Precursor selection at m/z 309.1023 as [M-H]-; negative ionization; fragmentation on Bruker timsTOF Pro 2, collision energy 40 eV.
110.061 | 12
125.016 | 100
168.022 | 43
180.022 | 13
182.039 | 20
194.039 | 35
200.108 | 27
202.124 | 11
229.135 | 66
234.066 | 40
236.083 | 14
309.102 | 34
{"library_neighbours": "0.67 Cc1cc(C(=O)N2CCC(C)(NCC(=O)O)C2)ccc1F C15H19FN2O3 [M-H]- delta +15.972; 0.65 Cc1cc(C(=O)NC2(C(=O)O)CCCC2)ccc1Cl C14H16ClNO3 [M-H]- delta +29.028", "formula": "C15H19ClN2O3", "neutral_losses": "C2H5NO2 (glycine) to 234.066", "smiles": "Cc1cc(C(=O)N2CCC(C)(NCC(=O)O)C2)ccc1Cl"}
